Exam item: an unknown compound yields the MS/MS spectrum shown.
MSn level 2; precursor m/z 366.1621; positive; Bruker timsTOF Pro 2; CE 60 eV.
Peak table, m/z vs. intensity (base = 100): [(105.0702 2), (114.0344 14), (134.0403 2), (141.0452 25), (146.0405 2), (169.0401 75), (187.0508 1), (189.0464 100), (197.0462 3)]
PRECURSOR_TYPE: [M+H]+. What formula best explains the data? C21H20FN3O2. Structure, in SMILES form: CCc1ccc(CCNC(=O)C(=O)Nc2cnc3c(F)cccc3c2)cc1. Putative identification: N-[2-(4-ethylphenyl)ethyl]-N'-(8-fluoroquinolin-3-yl)ethanediamide.
